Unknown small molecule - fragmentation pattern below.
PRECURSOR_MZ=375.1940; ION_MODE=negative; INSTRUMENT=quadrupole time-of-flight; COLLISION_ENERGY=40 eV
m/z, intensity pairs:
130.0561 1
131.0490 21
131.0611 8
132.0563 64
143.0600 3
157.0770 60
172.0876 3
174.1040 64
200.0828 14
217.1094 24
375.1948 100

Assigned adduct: [M-H]-. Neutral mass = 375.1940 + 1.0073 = 376.2013 Da.
formula_candidates=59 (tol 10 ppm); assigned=C21H24N6O; error=+0.3 ppm; rdbe=13
Fragment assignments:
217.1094 C11H13N4O-, loss of C10H10N2
200.0828 C11H10N3O-, loss of C10H13N3
174.1040 C10H12N3-, loss of C11H11N3O
157.0770 C10H9N2-, loss of C11H14N4O
132.0563 C7H6N3-, loss of C14H17N3O
131.0611 C8H7N2-, loss of C13H16N4O
Annotation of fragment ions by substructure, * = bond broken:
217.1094 *NC(=O)c1cc2cnn(C(C)C)c2nc1C
157.0770 *CCCc1nc2ccccc2[nH]1
132.0563 *c1cc2cnn(*)c2nc1C
131.0611 *Cc1nc2ccccc2[nH]1
Structure: Cc1nc2c(cnn2C(C)C)cc1C(=O)NCCCc1nc2ccccc2[nH]1 (C21H24N6O).
